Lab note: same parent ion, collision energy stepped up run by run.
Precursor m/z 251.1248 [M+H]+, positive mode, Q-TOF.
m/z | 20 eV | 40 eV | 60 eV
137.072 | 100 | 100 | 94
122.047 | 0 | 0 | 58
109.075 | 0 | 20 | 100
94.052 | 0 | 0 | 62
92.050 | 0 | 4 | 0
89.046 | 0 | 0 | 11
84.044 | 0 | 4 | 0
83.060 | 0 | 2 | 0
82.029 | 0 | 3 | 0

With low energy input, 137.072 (C7H9N2O+) is the prominent product ion; with high energy input, 109.075 (C6H9N2+) is.
FORMULA	C10H14N6O2
NAME	3-ethyl-N-(5-methoxy-1H-1,2,4-triazol-3-yl)-1-methyl-1H-pyrazole-4-carboxamide
SMILES	O(C)c1nc(NC(=O)c2cn(C)nc2CC)n[nH]1
